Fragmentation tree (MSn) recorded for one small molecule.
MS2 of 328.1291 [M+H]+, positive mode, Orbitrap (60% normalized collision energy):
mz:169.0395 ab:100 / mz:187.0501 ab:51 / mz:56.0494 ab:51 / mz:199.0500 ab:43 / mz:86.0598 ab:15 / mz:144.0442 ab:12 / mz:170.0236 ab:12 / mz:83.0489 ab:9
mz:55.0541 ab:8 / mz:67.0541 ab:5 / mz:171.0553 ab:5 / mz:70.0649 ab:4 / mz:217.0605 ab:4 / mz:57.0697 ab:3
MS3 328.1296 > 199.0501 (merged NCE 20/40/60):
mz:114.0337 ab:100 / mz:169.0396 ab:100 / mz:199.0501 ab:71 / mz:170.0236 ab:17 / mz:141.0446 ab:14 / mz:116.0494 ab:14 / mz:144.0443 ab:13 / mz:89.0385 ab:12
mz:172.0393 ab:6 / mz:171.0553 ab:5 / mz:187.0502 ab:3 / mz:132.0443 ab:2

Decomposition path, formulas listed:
C17H18N3O4+ -(C6H11NO2)-> C11H7N2O2+
Q: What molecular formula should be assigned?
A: C17H17N3O4
Q: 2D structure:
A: C1(NC(=O)Cn2cnc3c(oc4ccccc43)c2=O)CCOCC1
